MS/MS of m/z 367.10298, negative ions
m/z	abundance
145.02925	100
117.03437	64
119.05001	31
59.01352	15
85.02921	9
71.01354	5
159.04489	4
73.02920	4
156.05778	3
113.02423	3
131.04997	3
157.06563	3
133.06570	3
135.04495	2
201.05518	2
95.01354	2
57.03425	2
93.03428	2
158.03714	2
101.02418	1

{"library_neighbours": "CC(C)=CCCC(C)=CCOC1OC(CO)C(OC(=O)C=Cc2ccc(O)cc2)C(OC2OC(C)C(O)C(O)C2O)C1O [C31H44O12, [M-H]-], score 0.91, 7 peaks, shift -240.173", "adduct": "[M-H]-", "formula": "C17H20O9", "fragments": "159.04489 C10H7O2-, 145.02925 C9H5O2-, 119.05001 C8H7O-, 117.03437 C8H5O-, 85.02921 C4H5O2-, 73.02920 C3H5O2-, 71.01354 C3H3O2-, 59.01352 C2H3O2-", "rdbe": "8", "class": "Phenylpropanoids and polyketides > Cinnamic acids and derivatives > Hydroxycinnamic acids and derivatives", "groups": "ester; phenol; alcohol; benzene ring", "name": "[4-acetyloxy-2,5-dihydroxy-6-(hydroxymethyl)oxan-3-yl] (E)-3-(4-hydroxyphenyl)prop-2-enoate", "smiles": "CC(=O)OC1C(O)C(CO)OC(O)C1OC(=O)C=Cc1ccc(O)cc1", "instrument": "Orbitrap ID-X", "collision_energy": "NCE 60"}
